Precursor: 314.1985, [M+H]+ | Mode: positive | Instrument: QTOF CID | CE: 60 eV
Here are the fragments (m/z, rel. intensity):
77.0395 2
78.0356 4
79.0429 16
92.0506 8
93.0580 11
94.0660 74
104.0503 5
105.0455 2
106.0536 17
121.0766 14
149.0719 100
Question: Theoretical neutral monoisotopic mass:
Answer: 313.1903
Question: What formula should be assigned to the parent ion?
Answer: C17H24N5O+
Question: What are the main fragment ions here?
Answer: 149.0719 C8H9N2O+; 121.0766 C7H9N2+; 106.0536 C6H6N2+; 104.0503 C7H6N+; 94.0660 C6H8N+; 93.0580 C6H7N+; 92.0506 C6H6N+; 79.0429 C5H5N+
Question: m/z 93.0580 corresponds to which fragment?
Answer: C6H7N+
Question: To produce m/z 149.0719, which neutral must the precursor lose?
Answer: C9H15N3
Question: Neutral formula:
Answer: C17H23N5O
Question: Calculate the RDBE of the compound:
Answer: 9
Question: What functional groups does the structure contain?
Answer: amide, pyridine, piperidine, imidazole
Question: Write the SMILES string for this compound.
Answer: CN(C)c1ccc(C(=O)N2CCCC(c3nccn3C)C2)cn1
